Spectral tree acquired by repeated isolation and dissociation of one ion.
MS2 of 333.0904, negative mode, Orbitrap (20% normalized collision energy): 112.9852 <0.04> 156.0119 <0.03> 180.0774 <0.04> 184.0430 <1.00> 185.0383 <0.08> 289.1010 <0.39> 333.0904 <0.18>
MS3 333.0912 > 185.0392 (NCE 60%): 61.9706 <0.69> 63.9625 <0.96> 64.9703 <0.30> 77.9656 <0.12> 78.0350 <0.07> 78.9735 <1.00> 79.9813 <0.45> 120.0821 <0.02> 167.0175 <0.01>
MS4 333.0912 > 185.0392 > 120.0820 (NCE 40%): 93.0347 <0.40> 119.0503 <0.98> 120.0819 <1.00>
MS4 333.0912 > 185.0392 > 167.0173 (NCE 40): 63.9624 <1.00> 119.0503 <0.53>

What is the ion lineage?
C16H17N2O4S- -(C9H8O2)-> C7H9N2O2S-
Question: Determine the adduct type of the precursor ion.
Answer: [M-H]-
Question: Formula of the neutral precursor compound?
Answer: C16H18N2O4S
Question: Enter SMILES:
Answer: CCc1ccc(S(=O)(=O)NC(C)c2cccnc2)cc1C(=O)O
